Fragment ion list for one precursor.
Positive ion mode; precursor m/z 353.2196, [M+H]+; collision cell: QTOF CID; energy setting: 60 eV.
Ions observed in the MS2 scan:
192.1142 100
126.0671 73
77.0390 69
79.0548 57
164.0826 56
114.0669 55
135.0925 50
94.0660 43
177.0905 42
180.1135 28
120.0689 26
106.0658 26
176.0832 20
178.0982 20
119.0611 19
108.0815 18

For [M+H]+ the neutral molecule weighs 353.2196 - 1.0073 = 352.2123.
Of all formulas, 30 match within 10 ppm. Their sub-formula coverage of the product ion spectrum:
C20H27F3N2 -0.9 ppm, 51%
C15H25FN8O -3.4 ppm, 100%
C17H28N4O4 +3.6 ppm, 100%
C17H29ClN6 -5.4 ppm, 82%
Candidate C17H28N4O4 preferred (+3.6 ppm, RDBE 6); candidates such as C15H25FN8O achieve the same coverage only with more heteroatom kinds.
Subformula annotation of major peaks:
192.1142 C10H14N3O+, loss of C7H15NO3
164.0826 C8H10N3O+, loss of C9H19NO3
126.0671 C5H8N3O+, loss of C12H21NO3
114.0669 C4H8N3O+, loss of C13H21NO3
94.0660 C6H8N+, loss of C11H21N3O4
79.0548 C6H7+, loss of C11H22N4O4
77.0390 C6H5+, loss of C11H24N4O4
Correct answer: COCC1(CC(=O)NCC2CC(c3nn(C)c(=O)n3C)CC2O)CC1 with formula C17H28N4O4
